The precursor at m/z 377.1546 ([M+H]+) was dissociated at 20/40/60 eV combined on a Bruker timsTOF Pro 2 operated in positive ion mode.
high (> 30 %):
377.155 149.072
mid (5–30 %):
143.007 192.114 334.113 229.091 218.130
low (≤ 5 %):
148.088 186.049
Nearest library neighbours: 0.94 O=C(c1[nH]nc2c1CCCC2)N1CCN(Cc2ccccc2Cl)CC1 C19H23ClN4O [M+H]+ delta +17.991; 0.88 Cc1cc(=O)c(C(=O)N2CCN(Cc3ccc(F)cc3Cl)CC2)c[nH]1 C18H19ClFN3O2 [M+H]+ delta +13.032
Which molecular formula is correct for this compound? C19H22ClFN4O
Structure, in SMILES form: O=C(c1[nH]nc2c1CCCC2)N1CCN(Cc2c(F)cccc2Cl)CC1
